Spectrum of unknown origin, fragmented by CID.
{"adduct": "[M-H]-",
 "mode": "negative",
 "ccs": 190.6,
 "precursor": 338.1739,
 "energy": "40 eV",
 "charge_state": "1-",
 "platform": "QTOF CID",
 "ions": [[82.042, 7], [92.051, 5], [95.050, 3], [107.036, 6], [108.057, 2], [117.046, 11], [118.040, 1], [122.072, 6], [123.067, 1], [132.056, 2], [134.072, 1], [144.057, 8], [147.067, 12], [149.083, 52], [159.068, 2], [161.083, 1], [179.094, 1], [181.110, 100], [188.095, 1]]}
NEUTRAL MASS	339.1808
PRECURSOR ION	C17H20N7O-
FRAGMENTS	181.110 C8H13N4O-; 149.083 C7H9N4-; 147.067 C7H7N4-; 144.057 C8H6N3-; 117.046 C7H5N2-
FORMULA	C17H21N7O
RDBE	11
GROUPS	methoxy; tertiary amine; benzene ring; pyrrolidine
NAME	4-{[(2S,4R)-4-methoxy-2-(3-methyl-1H-1,2,4-triazol-5-yl)pyrrolidin-1-yl]methyl}-2-phenyl-2H-1,2,3-triazole
SMILES	COC1CC(c2nc(C)n[nH]2)N(Cc2cnn(-c3ccccc3)n2)C1
